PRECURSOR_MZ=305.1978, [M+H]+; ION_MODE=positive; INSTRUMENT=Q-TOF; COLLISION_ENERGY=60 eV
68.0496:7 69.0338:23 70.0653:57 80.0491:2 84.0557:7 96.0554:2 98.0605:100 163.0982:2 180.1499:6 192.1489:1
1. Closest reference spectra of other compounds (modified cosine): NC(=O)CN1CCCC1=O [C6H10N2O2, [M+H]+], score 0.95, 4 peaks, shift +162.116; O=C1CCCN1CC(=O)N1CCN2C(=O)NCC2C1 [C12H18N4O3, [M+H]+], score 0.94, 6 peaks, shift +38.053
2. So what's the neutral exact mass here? 304.1899
3. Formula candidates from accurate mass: C16H24N4O2 (+2.0 ppm), C14H29N2O3P (-3.5 ppm), C16H32OS2 (+3.5 ppm), C13H28N4O2S (-9.1 ppm); 12 CHNOPSFCl formulas within 10 ppm
4. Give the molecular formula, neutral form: C16H24N4O2
5. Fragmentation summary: 98.0605 C5H8NO+, 70.0653 C4H8N+, 69.0338 C4H5O+
6. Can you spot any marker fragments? 70.0653 = pyrrolinium (proline/pyrrolidine immonium)
7. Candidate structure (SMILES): O=C(CN1CCCC1=O)Nc1cc(C2CCCCCC2)[nH]n1
8. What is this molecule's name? N-(5-cycloheptyl-1H-pyrazol-3-yl)-2-(2-oxopyrrolidin-1-yl)acetamide
